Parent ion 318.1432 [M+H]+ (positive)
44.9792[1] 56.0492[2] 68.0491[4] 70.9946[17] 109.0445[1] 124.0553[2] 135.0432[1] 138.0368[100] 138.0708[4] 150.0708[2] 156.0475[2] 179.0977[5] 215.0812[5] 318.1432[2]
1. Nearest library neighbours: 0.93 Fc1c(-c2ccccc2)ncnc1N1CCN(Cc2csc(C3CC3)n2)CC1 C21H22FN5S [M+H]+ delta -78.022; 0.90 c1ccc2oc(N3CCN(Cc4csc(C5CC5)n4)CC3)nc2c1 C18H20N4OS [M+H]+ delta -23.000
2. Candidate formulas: C17H20FN3S (-0.9 ppm), C9H24N3O7P (+2.3 ppm), C14H18F3N3O2 (+2.6 ppm), C12H23F3NO3P (-2.7 ppm), C12H23N5OS2 (+4.8 ppm); 18 CHNOPSFCl formulas within 5 ppm
3. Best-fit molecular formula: C17H20FN3S
4. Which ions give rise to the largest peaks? 179.0977 C10H12FN2+; 138.0708 C8H9FN+; 138.0368 C7H8NS+; 68.0491 C4H6N+
5. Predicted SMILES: c1(CN2CCN(c3ccccc3F)CC2)csc(C2CC2)n1
6. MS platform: Orbitrap ID-X
7. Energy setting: 45% (normalized)
